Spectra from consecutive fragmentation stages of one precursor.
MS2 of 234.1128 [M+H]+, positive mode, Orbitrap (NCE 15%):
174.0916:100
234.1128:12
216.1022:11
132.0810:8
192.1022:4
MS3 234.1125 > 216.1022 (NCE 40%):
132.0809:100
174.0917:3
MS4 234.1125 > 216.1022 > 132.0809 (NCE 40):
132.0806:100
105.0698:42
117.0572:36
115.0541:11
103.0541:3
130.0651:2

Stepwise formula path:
C13H16NO3+ -(H2O)-> C13H14NO2+ -(C4H4O2)-> C9H10N+
Candidate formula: C13H15NO3. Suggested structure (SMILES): CC(=O)N1CCc2ccccc2C1CC(=O)O.
